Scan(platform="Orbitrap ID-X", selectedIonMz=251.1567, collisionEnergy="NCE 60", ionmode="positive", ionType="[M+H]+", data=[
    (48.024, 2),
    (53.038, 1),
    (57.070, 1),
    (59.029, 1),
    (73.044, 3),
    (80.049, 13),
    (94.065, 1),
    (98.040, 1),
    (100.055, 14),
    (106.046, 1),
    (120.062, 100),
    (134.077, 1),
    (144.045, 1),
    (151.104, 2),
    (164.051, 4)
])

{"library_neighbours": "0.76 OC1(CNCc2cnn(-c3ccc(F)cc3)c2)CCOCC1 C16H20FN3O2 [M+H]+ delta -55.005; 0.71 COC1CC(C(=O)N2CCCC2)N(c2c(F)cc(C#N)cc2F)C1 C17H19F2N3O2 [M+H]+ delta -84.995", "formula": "C11H20F2N2O2", "groups": "secondary amine; carbamate; pyrrolidine", "smiles": "CC(C)(C)OC(=O)N1CC(F)(F)CC1CNC"}
